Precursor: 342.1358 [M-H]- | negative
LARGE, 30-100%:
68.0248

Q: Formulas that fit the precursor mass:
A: C16H22FNO6 (-0.1 ppm), C20H17N5O (-0.7 ppm), C12H21N7O3S (+1.2 ppm), C15H17F4N5 (+3.1 ppm), C11H26ClN5O3S (-4.1 ppm); 25 CHNOPSFCl formulas within 5 ppm
Q: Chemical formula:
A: C20H17N5O
Q: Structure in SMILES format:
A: CCc1ccc(-c2cc(C(=O)Nn3cnnc3)c3ccccc3n2)cc1
Q: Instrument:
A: Orbitrap ID-X
Q: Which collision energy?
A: 60% (normalized)
